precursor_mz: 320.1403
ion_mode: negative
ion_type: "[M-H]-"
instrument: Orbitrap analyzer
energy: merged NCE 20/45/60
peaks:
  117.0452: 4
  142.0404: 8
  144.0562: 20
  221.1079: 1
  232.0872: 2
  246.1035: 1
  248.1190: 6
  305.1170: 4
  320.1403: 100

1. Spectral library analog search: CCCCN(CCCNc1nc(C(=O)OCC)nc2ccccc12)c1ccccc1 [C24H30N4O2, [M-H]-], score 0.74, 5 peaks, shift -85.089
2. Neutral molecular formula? C19H19N3O2
3. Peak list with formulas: 248.1190 C16H14N3-; 144.0562 C8H6N3-; 142.0404 C8H4N3-
4. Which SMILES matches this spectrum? CCOC(=O)c1nc(NC(C)c2ccccc2)c2ccccc2n1
